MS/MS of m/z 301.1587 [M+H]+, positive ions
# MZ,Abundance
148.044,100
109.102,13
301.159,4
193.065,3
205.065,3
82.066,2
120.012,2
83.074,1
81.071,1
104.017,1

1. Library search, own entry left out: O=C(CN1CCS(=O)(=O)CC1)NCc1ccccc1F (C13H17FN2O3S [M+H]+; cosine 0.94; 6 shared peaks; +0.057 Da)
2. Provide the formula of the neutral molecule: C14H24N2O3S
3. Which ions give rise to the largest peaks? 205.065 C7H13N2O3S+, 148.044 C5H10NO2S+, 109.102 C8H13+
4. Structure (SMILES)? C1CC1C1(CNC(=O)CN2CCS(=O)(=O)CC2)CCC1
5. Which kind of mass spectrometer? Bruker timsTOF Pro 2
6. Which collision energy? stepped 20/40/60 eV
7. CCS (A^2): 179.2
